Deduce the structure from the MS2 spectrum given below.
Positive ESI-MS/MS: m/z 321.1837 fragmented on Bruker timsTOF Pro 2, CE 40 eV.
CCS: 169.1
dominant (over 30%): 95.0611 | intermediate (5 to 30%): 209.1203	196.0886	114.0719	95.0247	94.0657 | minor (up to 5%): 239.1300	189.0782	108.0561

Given [M+H]+, one obtains M = 321.1837 - 1.0073 = 320.1764 Da.
Accurate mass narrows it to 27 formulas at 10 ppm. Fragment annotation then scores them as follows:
C15H21FN6O +1.0 ppm, 100%
C12H22F2N6O2 -2.5 ppm, 92%
C13H26FN4O2P -4.1 ppm, 98%
C14H25FN2O5 +5.2 ppm, 91%
Candidate C15H21FN6O preferred (+1.0 ppm, RDBE 8); candidates such as C13H26FN4O2P achieve the same coverage only with more heteroatom kinds.
My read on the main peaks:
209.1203 C10H14FN4+, loss of C5H8N2O
196.0886 C9H11FN3O+, loss of C6H11N3
189.0782 C9H9N4O+, loss of C6H13FN2
114.0719 C6H9FN+, loss of C9H13N5O
95.0247 C4H3N2O+, loss of C11H19FN4
94.0657 C6H8N+, loss of C9H14FN5O
Substructures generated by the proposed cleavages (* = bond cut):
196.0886 *C(F)CC(*)CN(C)C(=O)c1cc[nH]n1
114.0719 *CC1CC(F)CN1C*
95.0247 *C(=O)c1cc[nH]n1
The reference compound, CN(CC1CC(F)CN1Cc1nccn1C)C(=O)c1cc[nH]n1, has the formula C15H21FN6O.
